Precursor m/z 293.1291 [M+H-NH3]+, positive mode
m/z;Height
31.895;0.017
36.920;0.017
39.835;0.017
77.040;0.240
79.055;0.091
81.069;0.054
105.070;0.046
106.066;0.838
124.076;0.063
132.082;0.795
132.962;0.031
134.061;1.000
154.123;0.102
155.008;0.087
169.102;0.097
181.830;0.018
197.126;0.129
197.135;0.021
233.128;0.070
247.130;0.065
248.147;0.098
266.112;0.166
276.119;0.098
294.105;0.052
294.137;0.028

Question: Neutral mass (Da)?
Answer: 309.1477
Question: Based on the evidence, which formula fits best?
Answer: C18H19N3O2
Question: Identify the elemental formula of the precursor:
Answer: C18H17N2O2+
Question: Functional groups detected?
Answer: amide; benzene ring
Question: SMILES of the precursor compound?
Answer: c12ccccc1C(C(N)=O)N(C(=O)c1cc[nH]c1C1CC1)CC2
Question: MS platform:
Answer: Bruker timsTOF Pro 2
Question: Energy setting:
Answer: stepped 20/40/60 eV
Question: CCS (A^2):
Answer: 172.1
